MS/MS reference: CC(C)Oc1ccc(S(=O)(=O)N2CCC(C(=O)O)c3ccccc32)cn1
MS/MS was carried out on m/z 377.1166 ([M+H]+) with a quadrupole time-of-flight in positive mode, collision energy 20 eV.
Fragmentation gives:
strong, > 30 %:
177.0791	335.0695
medium, 5–30 %:
289.0648	377.1172
weak, ≤ 5 %:
132.0812
Ion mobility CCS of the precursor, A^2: 180.6
